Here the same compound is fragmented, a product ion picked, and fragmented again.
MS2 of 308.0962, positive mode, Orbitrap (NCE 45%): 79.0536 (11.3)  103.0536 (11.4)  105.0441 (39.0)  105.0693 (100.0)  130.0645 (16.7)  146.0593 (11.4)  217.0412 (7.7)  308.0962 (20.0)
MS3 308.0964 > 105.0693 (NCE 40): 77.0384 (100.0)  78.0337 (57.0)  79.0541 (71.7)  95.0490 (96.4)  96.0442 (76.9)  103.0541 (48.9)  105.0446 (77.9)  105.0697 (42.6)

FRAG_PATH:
C16H14N5S+ -(C8H5N5S)-> C8H9+
adduct	[M+H]+
formula	C16H13N5S
smiles	c1ccc(CCc2nn3c(-c4ccccn4)nnc3s2)cc1
